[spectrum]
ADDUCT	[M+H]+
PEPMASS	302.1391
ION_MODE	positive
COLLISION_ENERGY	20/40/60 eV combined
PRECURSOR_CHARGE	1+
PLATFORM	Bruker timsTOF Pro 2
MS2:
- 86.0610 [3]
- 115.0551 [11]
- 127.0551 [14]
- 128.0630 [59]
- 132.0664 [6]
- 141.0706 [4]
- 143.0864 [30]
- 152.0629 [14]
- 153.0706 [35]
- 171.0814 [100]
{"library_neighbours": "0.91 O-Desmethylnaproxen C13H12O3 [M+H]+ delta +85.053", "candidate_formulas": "C8H21FN5O4P (+1.0 ppm), C10H25ClN3O3P (-1.3 ppm), C17H19NO4 (+1.4 ppm), C8H24N5O3PS (-6.4 ppm), C15H16FN5O (-6.9 ppm); 32 CHNOPSFCl formulas within 10 ppm", "formula": "C17H19NO4", "fragments": "171.0814 C12H11O+; 153.0706 C12H9+; 152.0629 C12H8+; 143.0864 C11H11+; 128.0630 C10H8+", "rdbe": "9", "groups": "carboxylic acid; amide; benzene ring; morpholine", "smiles": "O=C(O)C1COCCN1C(=O)C1CC12CCc1ccccc12"}
